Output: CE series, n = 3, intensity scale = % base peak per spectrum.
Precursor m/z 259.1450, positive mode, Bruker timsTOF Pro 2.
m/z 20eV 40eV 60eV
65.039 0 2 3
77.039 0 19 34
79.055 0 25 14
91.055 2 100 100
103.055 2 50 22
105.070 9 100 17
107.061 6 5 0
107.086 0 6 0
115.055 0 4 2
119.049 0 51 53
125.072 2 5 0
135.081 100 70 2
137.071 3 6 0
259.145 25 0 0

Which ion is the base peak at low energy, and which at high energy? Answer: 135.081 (C9H11O+) and 91.055 (C7H7+), respectively.
ADDUCT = [M+H]+
FORMULA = C15H18N2O2
NAME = [6-({[4-(methoxymethyl)phenyl]methyl}amino)pyridin-3-yl]methanol
SMILES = n1cc(CO)ccc1NCc1ccc(COC)cc1
